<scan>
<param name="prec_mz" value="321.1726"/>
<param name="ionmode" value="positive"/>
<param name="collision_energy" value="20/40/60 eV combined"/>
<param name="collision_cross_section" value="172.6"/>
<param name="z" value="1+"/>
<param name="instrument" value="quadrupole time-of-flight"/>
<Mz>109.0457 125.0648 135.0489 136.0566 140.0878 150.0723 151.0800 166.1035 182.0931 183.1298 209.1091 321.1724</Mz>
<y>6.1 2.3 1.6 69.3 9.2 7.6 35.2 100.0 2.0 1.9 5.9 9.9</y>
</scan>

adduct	[M+H]+
formula	C16H21FN4O2
fragments	166.1035 C10H13FN+, 151.0800 C9H10FN+, 136.0566 C8H7FN+
smiles	Cc1cc(CNC(=O)NC(C)c2cc(F)ccc2N(C)C)on1
